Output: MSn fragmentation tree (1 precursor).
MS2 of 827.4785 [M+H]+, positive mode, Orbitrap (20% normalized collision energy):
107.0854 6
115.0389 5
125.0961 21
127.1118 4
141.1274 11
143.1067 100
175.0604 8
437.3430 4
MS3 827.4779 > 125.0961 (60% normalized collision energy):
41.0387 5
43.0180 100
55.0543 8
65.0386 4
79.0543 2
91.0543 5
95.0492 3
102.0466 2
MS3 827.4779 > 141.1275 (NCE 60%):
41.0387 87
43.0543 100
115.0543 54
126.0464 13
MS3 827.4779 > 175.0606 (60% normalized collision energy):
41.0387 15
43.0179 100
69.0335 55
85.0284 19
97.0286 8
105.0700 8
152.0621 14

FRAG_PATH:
C43H71O15+ -(C35H58O14)-> C8H13O+
C43H71O15+ -(C34H54O14)-> C9H17O+
C43H71O15+ -(C36H60O10)-> C7H11O5+
Q: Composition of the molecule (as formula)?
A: C43H70O15
Q: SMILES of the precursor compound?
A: CC(C)(O)C1CCC(C)(C2C(O)CC3(C)C4CC(OC5OC(CO)C(O)C(O)C5O)C5C(C)(C)C(OC6OCC(O)C(OC(C)=O)C6O)CCC56CC46CCC23C)O1
Q: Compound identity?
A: Isoastragaloside II
